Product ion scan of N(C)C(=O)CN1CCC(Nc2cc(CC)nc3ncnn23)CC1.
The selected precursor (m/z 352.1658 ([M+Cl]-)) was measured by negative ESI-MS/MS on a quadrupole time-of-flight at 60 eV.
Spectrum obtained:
data = [(83.0361,769),(107.0487,65,"C7H7O-"),(135.0659,47,"C6H7N4-"),(162.0786,999,"C7H8N5-"),(188.0953,271),(257.1560,37)]
